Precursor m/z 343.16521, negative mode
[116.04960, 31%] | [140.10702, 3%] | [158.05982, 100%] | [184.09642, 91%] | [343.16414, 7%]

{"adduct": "[M-H]-", "neutral_mass": "344.1736", "formula": "C19H24N2O4", "fragments": "184.09642 C9H14NO3-, 158.05982 C10H8NO-, 116.04960 C8H6N-", "smiles": "c1cccc2c(C(C)=O)cn(CCC(=O)NC(CC(C)C)C(=O)O)c12", "instrument": "Orbitrap ID-X", "collision_energy": "NCE 15/20/60 merged"}
